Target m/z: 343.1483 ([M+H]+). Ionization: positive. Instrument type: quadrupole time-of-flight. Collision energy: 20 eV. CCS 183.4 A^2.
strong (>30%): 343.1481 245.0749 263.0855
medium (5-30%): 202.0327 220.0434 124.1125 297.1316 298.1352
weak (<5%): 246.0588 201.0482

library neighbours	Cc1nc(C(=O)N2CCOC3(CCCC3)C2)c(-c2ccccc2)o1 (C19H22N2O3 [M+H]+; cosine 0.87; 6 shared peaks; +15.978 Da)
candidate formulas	C10H23ClN6O5 (-2.4 ppm), C19H22N2O2S (+2.4 ppm), C16H21ClF2N4 (-3.7 ppm), C10H19N10O2P (-5.8 ppm), C14H22F4N2OS (+6.2 ppm); 65 CHNOPSFCl formulas within 10 ppm
formula	C19H22N2O2S
fragments	263.0855 C13H15N2O2S+, 245.0749 C13H13N2OS+, 202.0327 C11H8NOS+
groups	amide; benzene ring; thiazole
name	9-(2-benzyl-1,3-thiazole-4-carbonyl)-6-oxa-9-azaspiro[3.6]decane
smiles	O=C(c1csc(Cc2ccccc2)n1)N1CCOCC2(CCC2)C1
